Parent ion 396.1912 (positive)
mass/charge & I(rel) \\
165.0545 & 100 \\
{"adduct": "[M+H]+", "formula": "C22H25N3O4", "fragments": "165.0545 C9H9O3+", "class": "Diazinanes / Piperazines", "groups": "amide; lactam; methoxy; aniline nitrogen; benzene ring; piperazine", "smiles": "c1(OC)cc(C(=O)N2CCN(c3ccc4c(c3)CCC(=O)N4)CC2)ccc1OC", "name": "vesnarinone", "instrument": "Orbitrap ID-X", "collision_energy": "NCE 20%"}
